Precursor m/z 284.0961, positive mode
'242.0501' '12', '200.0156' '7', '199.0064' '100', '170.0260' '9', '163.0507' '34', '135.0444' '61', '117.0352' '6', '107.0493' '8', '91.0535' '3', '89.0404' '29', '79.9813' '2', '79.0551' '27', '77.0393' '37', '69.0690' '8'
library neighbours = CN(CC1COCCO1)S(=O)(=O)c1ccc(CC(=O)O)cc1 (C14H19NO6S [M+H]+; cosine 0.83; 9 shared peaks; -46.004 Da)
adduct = [M+H]+
neutral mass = 283.0878
formula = C13H17NO4S
groups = carboxylic acid; sulfonamide; benzene ring
smiles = C=CCC(C)NS(=O)(=O)c1cccc(CC(=O)O)c1
instrument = Bruker timsTOF Pro 2
collision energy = stepped 20/40/60 eV
ccs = 224.4
